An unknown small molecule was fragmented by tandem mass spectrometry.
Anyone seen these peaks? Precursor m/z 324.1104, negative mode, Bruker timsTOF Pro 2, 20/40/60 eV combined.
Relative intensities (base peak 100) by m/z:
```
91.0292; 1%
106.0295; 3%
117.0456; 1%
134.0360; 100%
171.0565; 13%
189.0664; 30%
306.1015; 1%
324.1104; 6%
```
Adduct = [M-H]-
Formula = C16H15N5O3
Name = 2-(3-{3-oxo-2H,3H-[1,2,4]triazolo[4,3-a]pyridin-2-yl}propanamido)benzamide
Smiles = NC(=O)c1ccccc1NC(=O)CCn1nc2ccccn2c1=O
